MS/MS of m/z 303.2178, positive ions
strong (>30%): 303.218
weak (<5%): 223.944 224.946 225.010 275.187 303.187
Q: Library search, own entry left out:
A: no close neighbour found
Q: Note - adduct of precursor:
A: [M+H]+
Q: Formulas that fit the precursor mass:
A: C17H26N4O (-0.5 ppm), C17H34S2 (+1.1 ppm), C12H26F4N4 (+3.9 ppm); 6 CHNOPSFCl formulas within 5 ppm
Q: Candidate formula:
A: C17H26N4O
Q: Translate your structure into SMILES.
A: c1nc(NC2CCN(C3CCOCC3)C2)cc(C2CCC2)n1
Q: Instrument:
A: Orbitrap ID-X
Q: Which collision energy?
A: NCE 20
